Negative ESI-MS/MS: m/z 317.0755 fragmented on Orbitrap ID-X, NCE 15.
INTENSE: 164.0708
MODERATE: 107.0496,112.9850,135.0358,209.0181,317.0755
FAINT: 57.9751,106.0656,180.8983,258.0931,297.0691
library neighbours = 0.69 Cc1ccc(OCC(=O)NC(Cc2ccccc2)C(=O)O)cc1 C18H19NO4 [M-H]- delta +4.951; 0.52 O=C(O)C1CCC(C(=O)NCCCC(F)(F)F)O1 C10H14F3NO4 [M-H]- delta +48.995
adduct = [M-H]-
formula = C16H15FN2O2S
fragments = 164.0708 C9H10NO2-; 107.0496 C7H7O-; 106.0656 C7H8N-
rdbe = 10
smiles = Cc1ccccc1OCC(=O)NC(=S)Nc1ccccc1F
name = N-[(2-fluorophenyl)carbamothioyl]-2-(2-methylphenoxy)acetamide
